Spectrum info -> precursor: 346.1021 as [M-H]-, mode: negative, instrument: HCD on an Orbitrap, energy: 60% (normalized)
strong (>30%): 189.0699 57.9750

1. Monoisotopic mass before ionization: 347.1092
2. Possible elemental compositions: C20H17N3OS (+0.4 ppm), C12H18F5N3OS (+0.9 ppm), C13H27Cl2NO3S (+1.5 ppm), C17H18FN3O2S (-2.9 ppm), C17H15F2N3O3 (+3.5 ppm); 43 CHNOPSFCl formulas within 5 ppm
3. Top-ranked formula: C20H17N3OS
4. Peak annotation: 57.9750 CNS-
